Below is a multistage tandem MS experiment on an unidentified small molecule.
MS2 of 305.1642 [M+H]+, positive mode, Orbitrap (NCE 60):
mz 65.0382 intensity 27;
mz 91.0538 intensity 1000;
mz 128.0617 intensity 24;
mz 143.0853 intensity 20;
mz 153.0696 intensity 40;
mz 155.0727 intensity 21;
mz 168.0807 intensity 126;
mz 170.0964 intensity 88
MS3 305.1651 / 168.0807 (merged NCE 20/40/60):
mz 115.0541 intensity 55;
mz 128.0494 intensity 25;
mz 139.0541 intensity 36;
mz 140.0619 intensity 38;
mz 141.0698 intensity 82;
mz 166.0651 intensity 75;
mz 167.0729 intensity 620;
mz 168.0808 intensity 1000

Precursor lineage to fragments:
C20H21N2O+, minus C8H11NO gives C12H10N+
{"formula": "C20H20N2O", "smiles": "c1cccc(CC(C(=O)NCc2ccccc2)n2cccc2)c1"}
